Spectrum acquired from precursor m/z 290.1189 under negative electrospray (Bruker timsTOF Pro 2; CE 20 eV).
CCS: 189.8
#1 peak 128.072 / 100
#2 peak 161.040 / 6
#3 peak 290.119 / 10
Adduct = [M-H]-
Neutral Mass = 291.1271
Candidate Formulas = C16H18FNO3 (-3.1 ppm), C12H14FN7O (+6.1 ppm), C11H22ClN5S (-7.8 ppm); 24 CHNOPSFCl formulas within 10 ppm
Formula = C16H18FNO3
Fragments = 161.040 C10H6FO-; 128.072 C6H10NO2-
Groups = carboxylic acid, amide, benzene ring, piperidine, aryl fluoride
Smiles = O=C(O)C1CCN(C(=O)CC=Cc2cccc(F)c2)CC1
